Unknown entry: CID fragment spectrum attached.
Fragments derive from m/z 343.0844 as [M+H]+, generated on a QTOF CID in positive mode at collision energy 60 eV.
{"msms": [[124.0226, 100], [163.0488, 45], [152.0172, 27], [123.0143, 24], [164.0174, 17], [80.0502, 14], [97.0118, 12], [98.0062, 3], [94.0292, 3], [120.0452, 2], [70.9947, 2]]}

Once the [M+H]+ adduct is accounted for, M = 343.0844 - 1.0073 = 342.0771 Da.
103 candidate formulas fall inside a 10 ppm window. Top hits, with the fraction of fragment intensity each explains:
C13H12F2N4O5 -1.3 ppm, 100%
C14H13F3N4OS +2.7 ppm, 100%
C12H10N10OS +3.4 ppm, 100%
While C14H13F3N4OS and C13H12F2N4O5 explain an equal share of the peaks, the assignment goes to C14H13F3N4OS (+2.7 ppm, RDBE 9).
What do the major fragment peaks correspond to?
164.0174 C8H6NOS+, loss of C6H8F3N3
163.0488 C6H6F3N2+, loss of C8H8N2OS
152.0172 C7H6NOS+, loss of C7H8F3N3
98.0062 C4H4NS+, loss of C10H10F3N3O
Fragment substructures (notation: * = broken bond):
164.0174 *Cc1cnc(-c2ccco2)s1
163.0488 *Cc1cn(C)nc1C(F)(F)F
152.0172 *c1cnc(-c2ccco2)s1
98.0062 *Cc1cnc(*)s1
Output: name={[2-(furan-2-yl)-1,3-thiazol-5-yl]methyl}({[1-methyl-3-(trifluoromethyl)-1H-pyrazol-4-yl]methyl})amine; formula=C14H13F3N4OS; smiles=Cn1cc(CNCc2cnc(-c3ccco3)s2)c(C(F)(F)F)n1
